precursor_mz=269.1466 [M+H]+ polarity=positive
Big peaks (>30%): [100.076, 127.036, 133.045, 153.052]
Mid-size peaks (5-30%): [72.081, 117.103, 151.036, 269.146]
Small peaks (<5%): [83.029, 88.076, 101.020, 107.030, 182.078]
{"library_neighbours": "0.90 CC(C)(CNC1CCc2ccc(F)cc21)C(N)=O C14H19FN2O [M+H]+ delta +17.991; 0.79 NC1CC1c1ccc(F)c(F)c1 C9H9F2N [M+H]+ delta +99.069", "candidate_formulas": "C9H24N4OS2 (+0.6 ppm), C9H16N8O2 (-1.1 ppm), C14H18F2N2O (+2.3 ppm), C8H21ClN6O2 (-7.9 ppm); 16 CHNOPSFCl formulas within 10 ppm", "formula": "C14H18F2N2O", "smiles": "CC(C)(CNC1CCc2c(F)cc(F)cc21)C(N)=O", "instrument": "Bruker timsTOF Pro 2", "collision_energy": "stepped 20/40/60 eV", "ccs": "161.4"}
